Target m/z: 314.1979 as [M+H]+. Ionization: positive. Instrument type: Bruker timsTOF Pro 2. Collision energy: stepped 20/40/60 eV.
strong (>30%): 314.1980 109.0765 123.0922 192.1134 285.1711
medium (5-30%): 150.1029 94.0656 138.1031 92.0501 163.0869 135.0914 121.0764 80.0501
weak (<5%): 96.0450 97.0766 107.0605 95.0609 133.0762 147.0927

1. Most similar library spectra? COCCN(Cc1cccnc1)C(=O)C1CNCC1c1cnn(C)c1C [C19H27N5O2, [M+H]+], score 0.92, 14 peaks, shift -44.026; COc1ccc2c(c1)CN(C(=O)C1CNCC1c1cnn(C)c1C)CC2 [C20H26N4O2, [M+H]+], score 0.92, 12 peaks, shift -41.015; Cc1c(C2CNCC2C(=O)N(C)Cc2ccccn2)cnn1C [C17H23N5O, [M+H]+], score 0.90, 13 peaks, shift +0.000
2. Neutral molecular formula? C17H23N5O
3. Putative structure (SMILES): C1(C(=O)N(C)Cc2cccnc2)CNCC1c1cnn(C)c1C
